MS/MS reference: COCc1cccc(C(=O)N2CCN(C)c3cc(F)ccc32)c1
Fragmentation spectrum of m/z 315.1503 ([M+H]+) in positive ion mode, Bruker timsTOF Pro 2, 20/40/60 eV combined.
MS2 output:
BIG PEAKS (over 30%)	89.0398,149.0611 [C9H9O2+]
MID-SIZE PEAKS (5 to 30%)	91.0555,121.0657
SMALL PEAKS (up to 5%)	77.0398,119.0500
CCS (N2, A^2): 171.3
